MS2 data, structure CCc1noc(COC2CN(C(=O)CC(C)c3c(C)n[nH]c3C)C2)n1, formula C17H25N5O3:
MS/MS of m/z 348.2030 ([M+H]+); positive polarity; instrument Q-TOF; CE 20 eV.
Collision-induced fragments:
123.0921 : 100.0
156.1136 : 3.8
165.1028 : 12.0
184.1084 : 7.2
226.1190 : 19.4
348.2032 : 51.4
